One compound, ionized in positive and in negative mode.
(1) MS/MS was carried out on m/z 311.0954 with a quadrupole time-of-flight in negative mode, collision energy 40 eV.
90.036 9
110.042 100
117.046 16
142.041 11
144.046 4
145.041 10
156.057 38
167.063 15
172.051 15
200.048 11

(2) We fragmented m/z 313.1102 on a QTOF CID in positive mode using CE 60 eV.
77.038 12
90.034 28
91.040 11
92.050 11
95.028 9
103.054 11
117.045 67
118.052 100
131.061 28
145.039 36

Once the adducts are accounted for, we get 312.1027 from 311.0954 as [M-H]-, 312.1029 from 313.1102 as [M+H]+.
Formula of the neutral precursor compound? C16H13FN4O2. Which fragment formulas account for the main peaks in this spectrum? from the [M-H]- precursor, 172.051 C9H6N3O-, 167.063 C8H8FN2O-, 156.057 C9H6N3-, 117.046 C7H5N2-, 110.042 C6H5FN-. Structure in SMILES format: O=C(CNC(=O)c1ccc2[nH]ncc2c1)Nc1cccc(F)c1. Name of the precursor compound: N-(3-fluorophenyl)-2-[(1H-indazol-5-yl)formamido]acetamide.
